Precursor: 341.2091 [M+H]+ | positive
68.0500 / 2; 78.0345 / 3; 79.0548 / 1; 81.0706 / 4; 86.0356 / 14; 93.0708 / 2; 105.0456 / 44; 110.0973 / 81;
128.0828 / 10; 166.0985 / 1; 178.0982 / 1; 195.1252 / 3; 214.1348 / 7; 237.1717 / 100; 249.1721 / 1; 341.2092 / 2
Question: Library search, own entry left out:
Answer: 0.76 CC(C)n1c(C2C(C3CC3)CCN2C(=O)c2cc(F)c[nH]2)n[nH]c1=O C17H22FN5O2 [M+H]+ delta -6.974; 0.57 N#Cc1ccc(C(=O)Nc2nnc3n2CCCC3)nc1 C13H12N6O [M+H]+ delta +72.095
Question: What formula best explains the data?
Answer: C18H24N6O
Question: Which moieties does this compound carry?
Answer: tertiary amine, nitrile, pyrrolidine
Question: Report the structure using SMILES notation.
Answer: CC(C)n1c(C2C(C3CC3)CCN2Cc2cc(C#N)c[nH]2)n[nH]c1=O
Question: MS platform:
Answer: Bruker timsTOF Pro 2
Question: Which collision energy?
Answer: stepped 20/40/60 eV
Question: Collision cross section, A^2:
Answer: 186.2
